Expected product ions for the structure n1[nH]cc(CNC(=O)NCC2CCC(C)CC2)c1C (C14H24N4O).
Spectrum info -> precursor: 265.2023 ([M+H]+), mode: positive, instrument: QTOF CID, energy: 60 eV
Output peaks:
strong (>30%): 83.061 [C4H7N2+] 95.061 [C5H7N2+]
medium (5-30%): 138.067 [C6H8N3O+]
weak (<5%): 68.049 [C4H6N+]
CCS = 178.2
